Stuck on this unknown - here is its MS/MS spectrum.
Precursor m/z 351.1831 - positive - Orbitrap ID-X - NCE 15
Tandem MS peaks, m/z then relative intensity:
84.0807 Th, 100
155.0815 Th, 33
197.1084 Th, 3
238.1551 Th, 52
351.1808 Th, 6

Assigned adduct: [M+H]+. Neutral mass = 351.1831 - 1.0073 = 350.1758 Da.
Mass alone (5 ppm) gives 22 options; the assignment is C17H23FN4O3, error +1.2 ppm, RDBE 8.
Candidate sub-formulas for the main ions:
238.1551 C12H20N3O2+, loss of C5H4FNO
197.1084 C10H14FN2O+, loss of C7H10N2O2
155.0815 C7H11N2O2+, loss of C10H13FN2O
84.0807 C5H10N+, loss of C12H14FN3O3; tetrahydropyridinium (piperidine type)
Conclusion: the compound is O=C1NCCCCC1NC(=O)N1CCC(Oc2ncccc2F)CC1, formula C17H23FN4O3.
